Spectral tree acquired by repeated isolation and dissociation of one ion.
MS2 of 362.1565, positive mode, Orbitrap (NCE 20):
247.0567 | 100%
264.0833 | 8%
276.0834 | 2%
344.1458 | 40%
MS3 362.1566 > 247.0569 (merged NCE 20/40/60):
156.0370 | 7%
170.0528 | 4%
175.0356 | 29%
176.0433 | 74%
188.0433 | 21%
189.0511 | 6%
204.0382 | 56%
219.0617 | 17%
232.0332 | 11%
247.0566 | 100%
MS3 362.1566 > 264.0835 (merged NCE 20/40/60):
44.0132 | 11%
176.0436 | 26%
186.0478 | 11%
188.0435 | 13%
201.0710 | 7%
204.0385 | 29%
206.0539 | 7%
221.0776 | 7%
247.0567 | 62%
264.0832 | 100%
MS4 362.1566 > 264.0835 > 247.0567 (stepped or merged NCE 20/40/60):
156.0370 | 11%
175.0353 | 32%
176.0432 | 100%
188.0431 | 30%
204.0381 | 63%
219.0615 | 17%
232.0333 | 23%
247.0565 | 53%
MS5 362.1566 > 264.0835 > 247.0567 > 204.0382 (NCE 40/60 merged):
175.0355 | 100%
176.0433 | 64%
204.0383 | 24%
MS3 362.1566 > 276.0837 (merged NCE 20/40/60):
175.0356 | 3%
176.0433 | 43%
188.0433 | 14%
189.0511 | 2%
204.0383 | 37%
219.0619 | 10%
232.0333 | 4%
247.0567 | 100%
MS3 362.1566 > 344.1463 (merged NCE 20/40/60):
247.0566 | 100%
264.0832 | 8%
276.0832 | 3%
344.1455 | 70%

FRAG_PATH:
C20H22F2NO3+ -(C6H13NO)-> C14H9F2O2+
C20H22F2NO3+ -(C6H10O)-> C14H12F2NO2+ -(H3N)-> C14H9F2O2+ -(C2H3O)-> C12H6F2O+
C20H22F2NO3+ -(C5H10O)-> C15H12F2NO2+
C20H22F2NO3+ -(H2O)-> C20H20F2NO2+
Question: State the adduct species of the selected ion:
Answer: [M+H]+
Question: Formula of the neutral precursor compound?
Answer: C20H21F2NO3
Question: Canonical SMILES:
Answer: COc1ccc(-c2ccc(C(=O)NCCC3(O)CCC3)c(F)c2)c(F)c1
